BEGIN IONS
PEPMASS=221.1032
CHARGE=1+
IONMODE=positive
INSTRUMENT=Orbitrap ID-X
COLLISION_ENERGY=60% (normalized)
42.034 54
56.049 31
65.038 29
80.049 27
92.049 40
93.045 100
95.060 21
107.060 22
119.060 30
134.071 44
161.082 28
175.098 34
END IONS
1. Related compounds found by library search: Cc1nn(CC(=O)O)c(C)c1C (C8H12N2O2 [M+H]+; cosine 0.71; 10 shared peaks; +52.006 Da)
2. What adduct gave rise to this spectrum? [M+H]+
3. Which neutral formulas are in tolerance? C10H12N4O2 (-0.5 ppm), C10H20OS2 (+1.7 ppm), C5H13ClN8 (+3.4 ppm)
4. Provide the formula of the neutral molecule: C10H12N4O2
5. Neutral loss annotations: CH2O2 (formic acid (or H2O + CO)) to 175.098, C2H4O2 (acetic acid) to 161.082
6. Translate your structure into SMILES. Cc1nn(C)cc1-c1ccn(CC(=O)O)n1
